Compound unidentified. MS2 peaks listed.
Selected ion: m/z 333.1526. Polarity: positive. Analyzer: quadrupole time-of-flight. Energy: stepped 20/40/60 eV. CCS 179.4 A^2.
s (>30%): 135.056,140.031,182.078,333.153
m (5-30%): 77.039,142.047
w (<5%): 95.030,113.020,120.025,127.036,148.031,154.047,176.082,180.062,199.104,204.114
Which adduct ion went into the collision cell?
[M+H]+
Neutral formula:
C17H18F2N4O
Groups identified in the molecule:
amide; aniline nitrogen; benzene ring; pyrrolidine; pyrazole; aryl fluoride
Connectivity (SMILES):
O=C(NC1CCN(c2ccc(F)cc2F)C1)c1cc(C2CC2)[nH]n1
